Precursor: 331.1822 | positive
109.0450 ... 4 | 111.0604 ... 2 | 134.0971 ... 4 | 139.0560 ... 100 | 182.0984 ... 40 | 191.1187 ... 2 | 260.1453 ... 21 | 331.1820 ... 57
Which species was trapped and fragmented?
[M+H]+
Exact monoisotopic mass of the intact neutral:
330.1744
So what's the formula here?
C19H23FN2O2
Q: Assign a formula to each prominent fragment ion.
182.0984 C10H13FNO+, 139.0560 C8H8FO+, 109.0450 C7H6F+
Report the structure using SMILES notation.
COc1ccc(F)cc1CN(C)CC(=O)Nc1cccc(C)c1C
MS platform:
Bruker timsTOF Pro 2
Energy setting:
20 eV
CCS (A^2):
176.3
